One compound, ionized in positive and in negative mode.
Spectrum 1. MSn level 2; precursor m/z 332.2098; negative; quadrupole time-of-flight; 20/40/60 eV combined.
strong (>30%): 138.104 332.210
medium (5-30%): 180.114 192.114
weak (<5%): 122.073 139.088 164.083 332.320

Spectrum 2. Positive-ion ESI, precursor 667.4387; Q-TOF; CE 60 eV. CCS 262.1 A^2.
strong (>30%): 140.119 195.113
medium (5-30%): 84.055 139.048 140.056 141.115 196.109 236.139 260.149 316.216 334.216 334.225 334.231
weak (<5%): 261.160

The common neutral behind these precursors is 333.2171 from 332.2098 as [M-H]-, 333.2157 from 667.4387 as [2M+H]+.
Which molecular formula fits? C17H27N5O2
What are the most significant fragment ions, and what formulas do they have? from the [2M+H]+ precursor, 334.225 C17H28N5O2+; 260.149 C13H18N5O+; 196.109 C9H14N3O2+; 195.113 C10H15N2O2+; 140.119 C7H14N3+
Identify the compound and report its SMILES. CC(C)(C)c1cc(NC(=O)CCCc2nc(C(C)(C)C)no2)[nH]n1
